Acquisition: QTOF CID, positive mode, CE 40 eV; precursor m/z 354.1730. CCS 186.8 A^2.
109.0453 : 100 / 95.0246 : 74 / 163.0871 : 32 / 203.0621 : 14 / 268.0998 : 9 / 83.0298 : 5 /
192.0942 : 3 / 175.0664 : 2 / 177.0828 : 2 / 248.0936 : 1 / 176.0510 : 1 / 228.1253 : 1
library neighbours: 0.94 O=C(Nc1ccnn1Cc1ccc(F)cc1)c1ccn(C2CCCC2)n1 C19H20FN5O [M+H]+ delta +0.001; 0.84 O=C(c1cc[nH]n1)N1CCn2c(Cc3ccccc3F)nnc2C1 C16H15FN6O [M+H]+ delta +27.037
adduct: [M+H]+
candidate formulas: C19H20FN5O (+1.5 ppm), C11H24FN7O3S (+3.4 ppm), C16H24FN5OS (-8.0 ppm), C21H23NO4 (+8.5 ppm); 45 CHNOPSFCl formulas within 10 ppm
formula: C19H20FN5O
precursor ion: C19H21FN5O+
fragments: 163.0871 C9H11N2O+, 109.0453 C7H6F+, 95.0246 C4H3N2O+
smiles: O=C(Nc1ccnn1Cc1ccccc1F)c1ccn(C2CCCC2)n1
name: 1-cyclopentyl-N-{1-[(2-fluorophenyl)methyl]-1H-pyrazol-5-yl}-1H-pyrazole-3-carboxamide
